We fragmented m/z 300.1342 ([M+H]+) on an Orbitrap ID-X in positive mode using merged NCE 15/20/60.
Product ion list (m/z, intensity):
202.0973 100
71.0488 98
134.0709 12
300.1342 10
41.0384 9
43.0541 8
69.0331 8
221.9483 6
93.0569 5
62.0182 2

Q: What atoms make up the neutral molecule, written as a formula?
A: C16H17N3O3
Q: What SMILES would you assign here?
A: O=C(Nc1cccc(-c2noc(C3CCCO3)n2)c1)C1CC1
